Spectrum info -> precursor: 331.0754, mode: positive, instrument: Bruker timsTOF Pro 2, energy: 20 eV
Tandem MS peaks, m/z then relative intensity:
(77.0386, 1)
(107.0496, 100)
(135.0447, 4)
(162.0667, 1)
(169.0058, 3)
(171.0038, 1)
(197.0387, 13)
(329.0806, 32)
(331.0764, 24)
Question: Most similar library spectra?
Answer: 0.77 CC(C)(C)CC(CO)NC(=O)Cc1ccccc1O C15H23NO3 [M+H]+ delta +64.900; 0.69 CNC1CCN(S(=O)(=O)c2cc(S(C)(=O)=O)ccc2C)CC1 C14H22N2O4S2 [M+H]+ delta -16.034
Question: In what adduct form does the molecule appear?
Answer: [M+H]+
Question: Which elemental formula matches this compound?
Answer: C16H14N2O4S
Question: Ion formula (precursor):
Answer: C16H15N2O4S+
Question: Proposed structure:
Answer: CS(=O)(=O)c1ccc(-c2noc(Cc3cccc(O)c3)n2)cc1
